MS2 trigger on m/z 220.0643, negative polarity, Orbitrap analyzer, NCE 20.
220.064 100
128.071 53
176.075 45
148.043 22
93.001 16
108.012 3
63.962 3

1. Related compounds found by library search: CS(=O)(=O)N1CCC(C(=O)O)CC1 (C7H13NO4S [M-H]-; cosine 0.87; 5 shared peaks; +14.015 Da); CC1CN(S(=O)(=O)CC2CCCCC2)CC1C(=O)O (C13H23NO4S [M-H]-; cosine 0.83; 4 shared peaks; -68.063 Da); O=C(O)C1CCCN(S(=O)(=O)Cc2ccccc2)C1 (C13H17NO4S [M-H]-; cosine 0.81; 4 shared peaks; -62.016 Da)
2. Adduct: [M-H]-
3. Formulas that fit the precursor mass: C11H12ClN3 (-1.8 ppm), C8H15NO4S (-2.7 ppm), C9H16FNS2 (+3.4 ppm), C6H9F2N5O2 (-3.9 ppm); 5 CHNOPSFCl formulas within 5 ppm
4. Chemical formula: C8H15NO4S
5. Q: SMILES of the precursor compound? S(=O)(=O)(CC)N1CCC(C(=O)O)CC1
